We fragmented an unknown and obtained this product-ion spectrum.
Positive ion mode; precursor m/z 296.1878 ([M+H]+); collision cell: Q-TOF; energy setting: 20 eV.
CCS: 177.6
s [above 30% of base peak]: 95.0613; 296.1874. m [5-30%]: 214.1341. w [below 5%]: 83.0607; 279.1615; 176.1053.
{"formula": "C17H21N5", "smiles": "Cc1ccc(C)c(-n2ncc(NCc3nccn3C)c2C)c1", "name": "1-(2,5-dimethylphenyl)-5-methyl-N-[(1-methyl-1H-imidazol-2-yl)methyl]-1H-pyrazol-4-amine"}
